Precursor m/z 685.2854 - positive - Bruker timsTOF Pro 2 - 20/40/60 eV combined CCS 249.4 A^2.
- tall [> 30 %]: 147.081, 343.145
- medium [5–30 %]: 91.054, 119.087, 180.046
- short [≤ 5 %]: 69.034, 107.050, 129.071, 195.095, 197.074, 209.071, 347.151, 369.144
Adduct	[2M+H]+
Formula	C19H19FN2O3
Diagnostic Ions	91.054 = benzyl/tropylium
Smiles	C=CCOc1ccccc1CNC(=O)c1ccc(F)c(NC(C)=O)c1
